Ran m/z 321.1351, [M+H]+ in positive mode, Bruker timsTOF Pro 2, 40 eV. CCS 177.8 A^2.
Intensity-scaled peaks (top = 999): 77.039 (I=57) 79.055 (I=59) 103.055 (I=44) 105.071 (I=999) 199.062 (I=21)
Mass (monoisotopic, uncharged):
320.1273
Neutral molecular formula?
C18H16N4O2
Identify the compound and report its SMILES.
Cc1ccc(Cn2cccc(NC(=O)c3cnccn3)c2=O)cc1
